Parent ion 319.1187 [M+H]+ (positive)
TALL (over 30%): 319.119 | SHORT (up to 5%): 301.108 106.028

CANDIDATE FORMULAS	C18H14N4O2 (-0.8 ppm), C15H23FO2S2 (-2.9 ppm), C8H20FN4O6P (+3.1 ppm), C15H15FN4O3 (-4.4 ppm); 33 CHNOPSFCl formulas within 5 ppm
FORMULA	C18H14N4O2
NEUTRAL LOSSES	H2O (water) to 301.108
SMILES	O=C(Nc1ccccc1NC(=O)c1cccnc1)c1cccnc1
INSTRUMENT	Orbitrap ID-X
COLLISION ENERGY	20% (normalized)
